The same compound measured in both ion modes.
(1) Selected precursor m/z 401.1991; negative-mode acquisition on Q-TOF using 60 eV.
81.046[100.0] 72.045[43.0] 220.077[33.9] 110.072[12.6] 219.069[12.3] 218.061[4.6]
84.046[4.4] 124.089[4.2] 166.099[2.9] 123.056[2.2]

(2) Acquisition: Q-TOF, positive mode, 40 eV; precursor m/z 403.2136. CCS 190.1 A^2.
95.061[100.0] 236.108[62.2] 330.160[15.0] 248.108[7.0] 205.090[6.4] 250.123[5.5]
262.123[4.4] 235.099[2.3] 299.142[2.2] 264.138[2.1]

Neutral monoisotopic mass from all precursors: 402.2064 from 401.1991 as [M-H]-; 402.2063 from 403.2136 as [M+H]+.
Neutral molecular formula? C24H26N4O2. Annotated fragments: from the [M+H]+ precursor, 250.123 C17H16NO+; 248.108 C17H14NO+; 236.108 C16H14NO+; 205.090 C15H11N+; 95.061 C5H7N2+. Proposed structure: N(C)(Cc1cnn(C)c1)C(=O)CCc1c(-c2ccc(OC)cc2)[nH]c2ccccc12.
